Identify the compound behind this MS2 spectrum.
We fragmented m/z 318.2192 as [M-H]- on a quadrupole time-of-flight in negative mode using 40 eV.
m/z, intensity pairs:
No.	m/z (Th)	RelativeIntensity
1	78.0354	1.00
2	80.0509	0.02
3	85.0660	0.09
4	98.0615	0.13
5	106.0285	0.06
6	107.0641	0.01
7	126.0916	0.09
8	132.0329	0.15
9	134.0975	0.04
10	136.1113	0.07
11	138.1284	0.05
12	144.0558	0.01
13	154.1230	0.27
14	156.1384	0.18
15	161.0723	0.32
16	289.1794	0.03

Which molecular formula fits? C18H29N3O2
Which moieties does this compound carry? alcohol; urea; pyridine; pyrrolidine
What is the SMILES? CCC(NC(=O)N1CCCC1(CO)CC(C)C)c1ccncc1
